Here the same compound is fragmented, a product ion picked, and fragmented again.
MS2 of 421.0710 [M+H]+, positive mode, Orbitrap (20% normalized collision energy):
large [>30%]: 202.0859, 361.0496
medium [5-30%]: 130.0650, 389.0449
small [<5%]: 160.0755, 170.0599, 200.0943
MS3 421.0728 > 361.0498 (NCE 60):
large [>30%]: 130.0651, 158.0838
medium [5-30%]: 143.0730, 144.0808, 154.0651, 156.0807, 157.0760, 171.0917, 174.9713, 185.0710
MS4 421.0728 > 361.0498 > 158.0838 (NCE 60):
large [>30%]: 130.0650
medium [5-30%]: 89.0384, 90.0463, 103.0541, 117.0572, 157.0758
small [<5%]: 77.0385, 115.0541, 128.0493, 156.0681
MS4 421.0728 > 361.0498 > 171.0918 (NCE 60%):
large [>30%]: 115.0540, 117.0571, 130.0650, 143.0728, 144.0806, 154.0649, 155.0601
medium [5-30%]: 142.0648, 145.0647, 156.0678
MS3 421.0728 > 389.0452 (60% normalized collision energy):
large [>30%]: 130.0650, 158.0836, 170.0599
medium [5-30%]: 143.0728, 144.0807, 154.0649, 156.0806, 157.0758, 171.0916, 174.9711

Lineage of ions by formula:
C20H19Cl2N2O4+ -(C2H4O2)-> C18H15Cl2N2O2+ -(C8H5Cl2O2)-> C10H10N2+
C20H19Cl2N2O4+ -(C2H4O2)-> C18H15Cl2N2O2+ -(C7H4Cl2O2)-> C11H11N2+
C20H19Cl2N2O4+ -(CH4O)-> C19H15Cl2N2O3+
Formula: C20H18Cl2N2O4
Smiles: COC(=O)C(Cc1c[nH]c2ccccc12)NC(=O)COc1ccc(Cl)cc1Cl
